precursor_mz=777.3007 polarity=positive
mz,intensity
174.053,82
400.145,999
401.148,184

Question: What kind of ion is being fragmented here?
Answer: [2M+Na]+
Question: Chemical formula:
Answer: C19H21F2N3O3
Question: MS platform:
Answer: Bruker timsTOF Pro 2
Question: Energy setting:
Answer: 40 eV
Question: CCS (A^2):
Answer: 271.1
